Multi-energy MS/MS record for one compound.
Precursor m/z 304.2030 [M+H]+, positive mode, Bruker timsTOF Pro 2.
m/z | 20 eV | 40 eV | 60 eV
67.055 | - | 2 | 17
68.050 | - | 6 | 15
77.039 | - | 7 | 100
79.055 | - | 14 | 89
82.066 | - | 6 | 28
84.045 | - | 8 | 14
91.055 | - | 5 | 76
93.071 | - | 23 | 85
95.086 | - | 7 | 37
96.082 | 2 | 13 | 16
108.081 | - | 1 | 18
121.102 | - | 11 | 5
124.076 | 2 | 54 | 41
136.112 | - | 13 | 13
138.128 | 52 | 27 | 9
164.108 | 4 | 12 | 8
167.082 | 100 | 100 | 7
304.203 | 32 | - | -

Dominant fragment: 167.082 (C8H11N2O2+) at low energy, 77.039 (C6H5+) at high energy.
{"formula": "C17H25N3O2", "smiles": "C(CNC(=O)N1C2CCC1CC1(CC1)C2)c1nc(C)oc1C"}
